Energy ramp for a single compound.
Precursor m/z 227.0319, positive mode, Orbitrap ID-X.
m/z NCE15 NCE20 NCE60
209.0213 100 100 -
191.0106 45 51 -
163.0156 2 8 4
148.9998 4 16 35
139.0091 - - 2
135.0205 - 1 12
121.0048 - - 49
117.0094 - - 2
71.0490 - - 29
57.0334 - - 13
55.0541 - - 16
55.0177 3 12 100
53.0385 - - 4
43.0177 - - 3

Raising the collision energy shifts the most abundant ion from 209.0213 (C6H10O6P+) to 55.0177 (C3H3O+).
- Adduct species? [M+H]+
- Note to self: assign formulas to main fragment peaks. 209.0213 C6H10O6P+; 191.0106 C6H8O5P+; 148.9998 C4H6O4P+; 135.0205 C4H8O3P+; 121.0048 C3H6O3P+; 71.0490 C4H7O+; 57.0334 C3H5O+; 55.0541 C4H7+
- What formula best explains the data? C6H11O7P
- What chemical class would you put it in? Organic acids and derivatives > Carboxylic acids and derivatives > Dicarboxylic acids and derivatives
- SMILES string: O=C(O)CCC(CP(=O)(O)O)C(=O)O
- Can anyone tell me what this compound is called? 2-(phosphonomethyl)pentanedioic acid
